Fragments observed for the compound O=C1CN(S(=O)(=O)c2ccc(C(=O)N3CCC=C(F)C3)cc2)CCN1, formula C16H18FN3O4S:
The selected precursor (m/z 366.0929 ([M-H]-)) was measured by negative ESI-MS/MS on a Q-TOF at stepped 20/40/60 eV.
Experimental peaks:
268.0452/100 "C12H11FNO3S-"
204.0837/60 "C12H11FNO-"
220.0781/47
366.0929/26 "C16H17FN3O4S-"
346.0875/7 "C16H16N3O4S-"
338.0988/6 "C15H17FN3O3S-"
240.0509/4 "C11H11FNO2S-"
148.0409/3
184.0769/2 "C12H10NO-"
139.9952/2
